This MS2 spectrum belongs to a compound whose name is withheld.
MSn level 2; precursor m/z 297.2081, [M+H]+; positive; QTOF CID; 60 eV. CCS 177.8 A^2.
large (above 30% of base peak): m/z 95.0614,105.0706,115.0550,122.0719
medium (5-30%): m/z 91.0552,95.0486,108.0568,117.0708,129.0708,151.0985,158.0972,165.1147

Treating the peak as [M+H]+ leaves a neutral of 297.2081 - 1.0073 = 296.2008 Da.
Q: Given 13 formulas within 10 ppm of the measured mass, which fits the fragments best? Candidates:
C15H25FN4O -1.4 ppm, 81%
C18H24N4 +2.5 ppm, 96%
C15H28N4S -8.9 ppm, 76%
Best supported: C18H24N4, mass error +2.5 ppm, RDBE 9.
Assigned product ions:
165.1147 C8H13N4+, loss of C10H12
151.0985 C7H11N4+, loss of C11H14
129.0708 C10H9+, loss of C8H16N4
122.0719 C6H8N3+, loss of C12H17N
117.0708 C9H9+, loss of C9H16N4
115.0550 C9H7+, loss of C9H18N4
108.0568 C5H6N3+, loss of C13H19N
105.0706 C8H9+, loss of C10H16N4
91.0552 C7H7+, loss of C11H18N4; benzyl/tropylium
The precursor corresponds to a C18H24N4 species with structure Cc1ccc(C2CC(C)N(c3ccnc(N(C)C)n3)C2)cc1.
